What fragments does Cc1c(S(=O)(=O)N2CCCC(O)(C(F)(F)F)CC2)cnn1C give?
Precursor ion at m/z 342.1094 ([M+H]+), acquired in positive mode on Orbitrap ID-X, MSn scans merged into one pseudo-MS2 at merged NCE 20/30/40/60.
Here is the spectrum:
major, above 30% of base peak: m/z 52.0308 [C4H4+],56.0494 [C3H6N+],159.0223 [C5H7N2O2S+],342.1093 [C12H19F3N3O3S+]
moderate, 5-30%: m/z 50.0151 [C4H2+],51.0229 [C4H3+],95.0603 [C5H7N2+],96.0678 [C5H8N2+],97.0759 [C5H9N2+],111.0552,146.0775 [C7H10F2N+],166.0839 [C7H11F3N+],182.0789 [C7H11F3NO+]
minor, below 5%: m/z 41.0386 [C3H5+],53.0386 [C4H5+],97.0447,113.0706,123.0666,164.0682 [C7H9F3N+],188.1071
